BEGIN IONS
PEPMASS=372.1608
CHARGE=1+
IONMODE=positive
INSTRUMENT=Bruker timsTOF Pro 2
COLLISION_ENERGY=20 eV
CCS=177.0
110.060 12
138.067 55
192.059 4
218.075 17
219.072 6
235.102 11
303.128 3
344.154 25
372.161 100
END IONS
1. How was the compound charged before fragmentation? [M+H]+
2. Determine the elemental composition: C17H21N7OS
3. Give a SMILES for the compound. Cc1cc2c(N3CCN(C(=O)CCc4cn(C)nn4)CC3)ncnc2s1
4. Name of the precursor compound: 3-(1-methyl-1H-1,2,3-triazol-4-yl)-1-(4-{6-methylthieno[2,3-d]pyrimidin-4-yl}piperazin-1-yl)propan-1-one
